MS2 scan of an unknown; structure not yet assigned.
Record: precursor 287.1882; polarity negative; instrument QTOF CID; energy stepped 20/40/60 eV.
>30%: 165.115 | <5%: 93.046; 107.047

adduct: [M-H]-
formula: C16H24N4O
smiles: C(C(=O)N1CCN(C)C(c2ncc[nH]2)C1)C1=CCCCC1
